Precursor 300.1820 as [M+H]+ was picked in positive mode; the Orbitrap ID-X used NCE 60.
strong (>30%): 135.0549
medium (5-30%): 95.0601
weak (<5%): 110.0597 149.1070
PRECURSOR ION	C16H22N5O+
FORMULA	C16H21N5O
RDBE	9
SMILES	Cc1cc(NC(=O)N2CCC(Cc3cnn(C)c3)C2)ccn1
